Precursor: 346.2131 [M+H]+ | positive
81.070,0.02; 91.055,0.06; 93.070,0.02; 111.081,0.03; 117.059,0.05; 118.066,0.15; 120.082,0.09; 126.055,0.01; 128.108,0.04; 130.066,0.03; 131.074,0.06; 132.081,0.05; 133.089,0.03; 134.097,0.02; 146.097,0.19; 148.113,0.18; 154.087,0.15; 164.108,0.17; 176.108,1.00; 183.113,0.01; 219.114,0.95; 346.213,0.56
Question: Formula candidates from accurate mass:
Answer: C10H29FN7O3P (+1.4 ppm), C19H27N3O3 (+1.7 ppm), C18H32ClNO3 (-3.6 ppm), C14H28ClN7O (+4.2 ppm), C13H29F2N3O5 (-4.9 ppm); 27 CHNOPSFCl formulas within 10 ppm
Question: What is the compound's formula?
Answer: C19H27N3O3
Question: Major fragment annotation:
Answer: 219.114 C12H15N2O2+, 176.108 C11H14NO+, 146.097 C10H12N+
Question: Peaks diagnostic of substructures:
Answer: 91.055 = benzyl/tropylium
Question: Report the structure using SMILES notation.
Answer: O=C(NCc1ccccc1N1CCOCC1)N1CCC2(CCOC2)C1
Question: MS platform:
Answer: Bruker timsTOF Pro 2
Question: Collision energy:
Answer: 20/40/60 eV combined
Question: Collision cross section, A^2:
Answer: 185.1
